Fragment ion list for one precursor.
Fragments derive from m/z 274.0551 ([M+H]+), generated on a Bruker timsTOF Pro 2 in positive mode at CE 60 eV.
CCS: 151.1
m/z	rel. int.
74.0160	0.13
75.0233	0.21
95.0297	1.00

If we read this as [M+H]+, the neutral should be 274.0551 - 1.0073 = 273.0478 Da.
Taking C11H12FNO4S from the 32 candidates at 10 ppm (+2.6 ppm error, RDBE 6).
Reading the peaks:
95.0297 C6H4F+, loss of C5H9NO4S
75.0233 C6H3+, loss of C5H10FNO4S
These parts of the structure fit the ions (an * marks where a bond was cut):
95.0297 *c1cccc(F)c1
75.0233 *c1cccc(*)c1
Confirmed: C(=O)(O)C1CCN(S(=O)(=O)c2cccc(F)c2)C1 (C11H12FNO4S).
